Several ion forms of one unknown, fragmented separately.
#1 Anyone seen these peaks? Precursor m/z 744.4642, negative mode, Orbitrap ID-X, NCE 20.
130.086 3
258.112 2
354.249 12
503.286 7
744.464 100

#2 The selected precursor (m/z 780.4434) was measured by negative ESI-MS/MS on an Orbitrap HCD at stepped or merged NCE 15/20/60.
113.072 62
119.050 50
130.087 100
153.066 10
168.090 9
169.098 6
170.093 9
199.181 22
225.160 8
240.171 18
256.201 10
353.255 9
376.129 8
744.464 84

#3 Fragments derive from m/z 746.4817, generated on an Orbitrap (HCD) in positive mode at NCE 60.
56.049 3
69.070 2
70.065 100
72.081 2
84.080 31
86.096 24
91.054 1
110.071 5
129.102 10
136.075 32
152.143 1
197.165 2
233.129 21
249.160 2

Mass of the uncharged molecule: 745.4715 from 744.4642 as [M-H]-, 745.4740 from 780.4434 as [M+Cl]-, 745.4744 from 746.4817 as [M+H]+.
FORMULA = C38H63N7O8
FRAGMENTS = from the [M+Cl]- precursor, 744.464 C38H62N7O8-, 199.181 C11H23N2O-, 130.087 C6H12NO2-, 119.050 C8H7O-, 113.072 C5H9N2O-
CLASS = Carboxylic acids and derivatives / Amino acids, peptides, and analogues
SMILES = CCC(C)C(NC(=O)C(Cc1ccc(O)cc1)NC(=O)C1CCCN1C(=O)C(NC(=O)C(N)CCCCN)C(C)CC)C(=O)NC(CC(C)C)C(=O)O
NAME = Neuromedin N
